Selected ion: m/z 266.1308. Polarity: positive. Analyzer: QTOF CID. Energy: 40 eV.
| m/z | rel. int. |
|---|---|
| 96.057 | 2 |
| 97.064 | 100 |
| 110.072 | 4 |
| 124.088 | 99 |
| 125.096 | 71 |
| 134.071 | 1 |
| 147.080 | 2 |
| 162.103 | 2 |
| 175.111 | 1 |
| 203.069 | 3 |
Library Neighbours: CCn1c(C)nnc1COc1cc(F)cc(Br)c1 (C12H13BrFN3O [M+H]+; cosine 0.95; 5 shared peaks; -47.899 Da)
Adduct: [M+H]+
Formula: C13H16FN3O2
Smiles: CCn1c(C)nnc1COc1c(F)cccc1OC
